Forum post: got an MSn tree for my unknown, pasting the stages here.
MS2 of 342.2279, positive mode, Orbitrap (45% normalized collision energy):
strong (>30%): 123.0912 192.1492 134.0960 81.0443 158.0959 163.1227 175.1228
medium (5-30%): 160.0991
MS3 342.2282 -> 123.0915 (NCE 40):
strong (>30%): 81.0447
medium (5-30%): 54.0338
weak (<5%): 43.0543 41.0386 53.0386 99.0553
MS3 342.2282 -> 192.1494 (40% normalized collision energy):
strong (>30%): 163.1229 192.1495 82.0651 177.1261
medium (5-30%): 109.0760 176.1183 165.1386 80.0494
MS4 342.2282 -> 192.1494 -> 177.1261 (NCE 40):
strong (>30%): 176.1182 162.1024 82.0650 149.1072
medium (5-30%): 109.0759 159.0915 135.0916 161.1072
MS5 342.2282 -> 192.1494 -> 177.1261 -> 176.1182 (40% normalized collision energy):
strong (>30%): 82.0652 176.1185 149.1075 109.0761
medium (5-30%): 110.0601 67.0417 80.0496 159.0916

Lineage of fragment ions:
C19H28N5O+ -(C12H17N3O)-> C7H11N2+
C19H28N5O+ -(C8H10N2O)-> C11H18N3+ -(CH3)-> C10H15N3+ -(H)-> C10H14N3+
Q: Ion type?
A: [M+H]+
Q: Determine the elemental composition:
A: C19H27N5O
Q: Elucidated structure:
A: CC(C)n1ccc(CC(=O)N2CCc3nc(C(C)(C)C)ncc3C2)n1
